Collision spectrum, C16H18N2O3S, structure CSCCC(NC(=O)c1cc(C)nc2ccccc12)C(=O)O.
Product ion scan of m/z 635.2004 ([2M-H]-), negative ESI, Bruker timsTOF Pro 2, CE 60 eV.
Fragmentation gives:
317.096 35 C16H17N2O3S-
273.107 187 C15H17N2OS-
225.104 48 C14H13N2O-
171.093 388 C11H11N2-
142.066 999 C10H8N-
